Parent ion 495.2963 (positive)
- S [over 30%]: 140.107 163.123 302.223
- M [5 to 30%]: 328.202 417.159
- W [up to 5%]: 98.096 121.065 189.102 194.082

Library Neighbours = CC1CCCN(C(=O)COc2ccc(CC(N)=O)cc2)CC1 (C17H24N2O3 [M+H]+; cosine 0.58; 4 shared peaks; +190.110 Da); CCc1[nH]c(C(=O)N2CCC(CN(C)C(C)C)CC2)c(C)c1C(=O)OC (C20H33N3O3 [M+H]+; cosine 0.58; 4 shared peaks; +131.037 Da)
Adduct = [M+H]+
Neutral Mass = 494.2893
Candidate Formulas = C28H38N4O4 (-0.6 ppm), C21H43F4N2O4P (-1.3 ppm), C24H46O8S (-4.7 ppm), C20H42F4N4O3S (-4.8 ppm); 64 CHNOPSFCl formulas within 5 ppm
Formula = C28H38N4O4
Groups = ester, amide, aniline nitrogen, benzene ring, piperidine, piperazine
Smiles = c1(C(=O)N2CCC(C(C)C(=O)N3CCN(c4ccccc4)CC3)CC2)[nH]c(C)c(C(=O)OCC)c1C
Instrument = Orbitrap ID-X
Collision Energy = NCE 30%
